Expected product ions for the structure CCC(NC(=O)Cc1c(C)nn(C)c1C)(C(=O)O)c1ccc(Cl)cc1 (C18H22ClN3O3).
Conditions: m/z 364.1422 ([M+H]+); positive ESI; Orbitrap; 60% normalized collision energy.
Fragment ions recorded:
intense, > 30 % at m/z 123.091 [C7H11N2+].
moderate, 5–30 % at m/z 125.015 [C7H6Cl+], 168.113 [C8H14N3O+].
faint, ≤ 5 % at m/z 82.065, 124.099 [C7H12N2+], 141.010 [C7H6ClO+], 151.086 [C8H11N2O+], 169.097.
